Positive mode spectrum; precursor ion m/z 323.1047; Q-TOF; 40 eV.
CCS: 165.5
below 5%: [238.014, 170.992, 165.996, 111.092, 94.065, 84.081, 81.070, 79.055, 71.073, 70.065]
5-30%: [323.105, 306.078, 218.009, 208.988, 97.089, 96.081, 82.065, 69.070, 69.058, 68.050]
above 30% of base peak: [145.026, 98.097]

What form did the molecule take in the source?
[M+H]+
Suggest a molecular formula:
C13H17F3N2O2S
What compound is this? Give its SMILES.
O=S(=O)(NCCC1CCNC1)c1ccccc1C(F)(F)F
